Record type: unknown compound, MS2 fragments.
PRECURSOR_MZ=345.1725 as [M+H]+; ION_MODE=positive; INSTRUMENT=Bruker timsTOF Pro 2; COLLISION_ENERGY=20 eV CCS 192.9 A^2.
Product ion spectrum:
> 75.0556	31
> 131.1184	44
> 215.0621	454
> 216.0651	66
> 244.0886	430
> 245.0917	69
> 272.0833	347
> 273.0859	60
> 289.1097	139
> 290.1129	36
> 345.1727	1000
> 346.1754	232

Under [M+H]+, neutral M equals 345.1725 - 1.0073 = 344.1652 Da.
With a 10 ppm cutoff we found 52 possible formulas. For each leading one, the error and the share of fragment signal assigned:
C11H21FN10S -0.9 ppm, 79%
C18H21FN4O2 +1.1 ppm, 79%
C13H22ClFN8 +3.6 ppm, 79%
Although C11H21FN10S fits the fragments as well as C18H21FN4O2 does, the formula is C18H21FN4O2 (+1.1 ppm, RDBE 10).
Breaking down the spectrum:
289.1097 C14H14FN4O2+, loss of butene (C4H8)
272.0833 C14H11FN3O2+, loss of C4H11N
244.0886 C13H11FN3O+, loss of C5H11NO
215.0621 C12H8FN2O+, loss of C6H14N2O
131.1184 C6H15N2O+, loss of C12H7FN2O
75.0556 C2H7N2O+, loss of C16H15FN2O
We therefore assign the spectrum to CC(C)(C)NC(=O)CNC(=O)c1cccnc1Nc1cccc(F)c1, a compound of formula C18H21FN4O2.
